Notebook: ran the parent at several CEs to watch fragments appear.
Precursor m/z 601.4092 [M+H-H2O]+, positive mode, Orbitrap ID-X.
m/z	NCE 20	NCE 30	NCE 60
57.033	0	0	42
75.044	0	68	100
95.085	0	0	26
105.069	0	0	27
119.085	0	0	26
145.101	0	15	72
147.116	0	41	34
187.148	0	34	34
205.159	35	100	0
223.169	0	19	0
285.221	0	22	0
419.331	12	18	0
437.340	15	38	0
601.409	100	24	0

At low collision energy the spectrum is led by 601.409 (C36H57O7+); at high energy, 75.044 (C3H7O2+) takes over.
Q: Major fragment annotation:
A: 437.340 C30H45O2+; 419.331 C30H43O+; 285.221 C20H29O+; 223.169 C14H23O2+; 205.159 C14H21O+; 187.148 C14H19+; 147.116 C11H15+; 145.101 C11H13+
Q: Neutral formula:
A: C36H58O8
Q: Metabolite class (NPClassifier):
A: Terpenoids / Triterpenoids / Oleanane triterpenoids
Q: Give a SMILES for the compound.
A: C1(OC2CCC3(C)C(CCC4(C)C3C=CC35OCC6(CCC(C)(C)CC63)C(O)CC45C)C2(C)CO)OC(C)C(O)C(O)C1O
Q: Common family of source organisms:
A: Apiaceae
